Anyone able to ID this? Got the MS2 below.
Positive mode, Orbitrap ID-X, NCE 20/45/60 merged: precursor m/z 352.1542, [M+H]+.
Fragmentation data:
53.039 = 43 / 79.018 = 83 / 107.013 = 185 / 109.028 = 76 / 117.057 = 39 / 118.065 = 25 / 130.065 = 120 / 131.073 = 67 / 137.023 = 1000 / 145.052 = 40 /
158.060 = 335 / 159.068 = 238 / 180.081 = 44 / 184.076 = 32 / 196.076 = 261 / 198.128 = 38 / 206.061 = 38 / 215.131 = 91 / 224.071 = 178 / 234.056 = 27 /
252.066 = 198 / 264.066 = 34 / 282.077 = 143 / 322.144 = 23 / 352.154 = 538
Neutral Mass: 351.1471
Precursor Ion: C21H22NO4+
Fragments: 282.077 C16H12NO4+, 252.066 C15H10NO3+, 224.071 C14H10NO2+, 196.076 C13H10NO+, 159.068 C10H9NO+, 158.060 C10H8NO+, 137.023 C7H5O3+, 107.013 C6H3O2+
Formula: C21H21NO4
Rdbe: 12
Groups: lactam, benzene ring
Smiles: CCCCCN1C(=O)C2(COc3cc4c(cc32)OCO4)c2ccccc21
